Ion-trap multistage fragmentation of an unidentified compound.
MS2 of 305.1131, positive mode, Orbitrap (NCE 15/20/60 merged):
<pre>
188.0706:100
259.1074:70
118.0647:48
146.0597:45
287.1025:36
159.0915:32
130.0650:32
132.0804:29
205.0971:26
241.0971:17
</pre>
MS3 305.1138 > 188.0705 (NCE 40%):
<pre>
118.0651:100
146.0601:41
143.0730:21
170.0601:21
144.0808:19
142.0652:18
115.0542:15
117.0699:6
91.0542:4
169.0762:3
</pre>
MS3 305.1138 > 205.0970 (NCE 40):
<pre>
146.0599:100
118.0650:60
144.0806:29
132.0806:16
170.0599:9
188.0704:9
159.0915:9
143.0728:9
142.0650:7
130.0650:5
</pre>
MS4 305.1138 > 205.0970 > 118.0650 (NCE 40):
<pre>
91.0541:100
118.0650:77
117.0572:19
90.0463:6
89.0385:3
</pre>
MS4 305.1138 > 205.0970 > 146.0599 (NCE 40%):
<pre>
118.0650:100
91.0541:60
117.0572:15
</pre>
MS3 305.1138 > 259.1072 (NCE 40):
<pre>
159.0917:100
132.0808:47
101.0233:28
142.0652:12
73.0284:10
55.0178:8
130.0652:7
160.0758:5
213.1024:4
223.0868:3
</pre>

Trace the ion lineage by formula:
C15H17N2O5+ -(C4H7NO3)-> C11H10NO2+
C15H17N2O5+ -(C4H4O3)-> C11H13N2O2+ -(C3H5NO2)-> C8H8N+
C15H17N2O5+ -(C4H4O3)-> C11H13N2O2+ -(C2H5NO)-> C9H8NO+
C15H17N2O5+ -(CH2O2)-> C14H15N2O3+
Which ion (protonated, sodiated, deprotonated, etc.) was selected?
[M+H]+
MolecularFormula:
C15H16N2O5
Classification:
Amino acids, peptides, and analogues
Which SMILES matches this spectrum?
O=C(O)CCC(=O)NC(Cc1c[nH]c2ccccc12)C(=O)O
What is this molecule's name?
N-(3-carboxypropanoyl)tryptophan
